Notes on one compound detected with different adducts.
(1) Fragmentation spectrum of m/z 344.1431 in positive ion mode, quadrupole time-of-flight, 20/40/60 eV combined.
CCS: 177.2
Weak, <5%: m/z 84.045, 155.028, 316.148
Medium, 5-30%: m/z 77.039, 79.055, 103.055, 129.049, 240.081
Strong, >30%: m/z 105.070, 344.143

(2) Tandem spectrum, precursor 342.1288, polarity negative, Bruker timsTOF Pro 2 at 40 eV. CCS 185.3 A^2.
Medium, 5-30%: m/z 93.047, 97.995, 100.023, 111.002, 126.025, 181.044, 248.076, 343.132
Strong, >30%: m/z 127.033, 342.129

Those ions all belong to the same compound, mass 343.1358 from 344.1431 as [M+H]+; 343.1361 from 342.1288 as [M-H]-.
formula	C18H21N3O2S
fragments	from the [M-H]- precursor, 181.044 C8H9N2OS-; 127.033 C5H7N2S-; 126.025 C5H6N2S-; 111.002 C4H3N2S-; 100.023 C4H6NS-
name	N-(4-ethyl-1,3-thiazol-5-yl)-1-[(4-methylphenyl)methyl]-5-oxopyrrolidine-2-carboxamide
smiles	CCc1ncsc1NC(=O)C1CCC(=O)N1Cc1ccc(C)cc1
